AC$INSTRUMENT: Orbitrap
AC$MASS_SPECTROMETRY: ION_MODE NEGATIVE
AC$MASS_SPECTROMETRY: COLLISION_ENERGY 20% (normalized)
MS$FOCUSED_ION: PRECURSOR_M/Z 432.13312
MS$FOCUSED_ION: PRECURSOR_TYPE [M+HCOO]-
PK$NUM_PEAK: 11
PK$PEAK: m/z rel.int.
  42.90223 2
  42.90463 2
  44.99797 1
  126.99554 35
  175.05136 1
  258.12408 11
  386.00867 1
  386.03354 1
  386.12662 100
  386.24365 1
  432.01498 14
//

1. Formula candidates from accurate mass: C20H22ClN3O3 (-0.1 ppm), C13H22ClN9OS (-1.9 ppm), C11H26N5O6PS (+2.0 ppm), C15H23Cl2N7O (+2.1 ppm), C14H23ClN7O2P (+2.5 ppm); 53 CHNOPSFCl formulas within 5 ppm
2. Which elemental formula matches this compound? C20H22ClN3O3
3. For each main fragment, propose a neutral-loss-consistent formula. 386.12662 C20H21ClN3O3-, 258.12408 C14H16N3O2-, 126.99554 C6H4ClO-
4. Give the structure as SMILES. CNC(=O)c1cccc(NC(=O)N2CCC(Oc3ccccc3Cl)CC2)c1
